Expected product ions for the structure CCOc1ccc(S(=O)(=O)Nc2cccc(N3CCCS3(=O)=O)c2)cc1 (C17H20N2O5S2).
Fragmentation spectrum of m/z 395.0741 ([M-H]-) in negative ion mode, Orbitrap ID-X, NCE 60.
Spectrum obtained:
63.962(0.03) O2S-
65.014(0.19)
91.030(0.16)
131.038(0.04)
157.053(0.37)
183.069(0.12)
195.057(0.04)
209.072(0.28)
210.080(1.00)
274.043(0.13) C13H10N2O3S-
303.082(0.41) C15H15N2O3S-
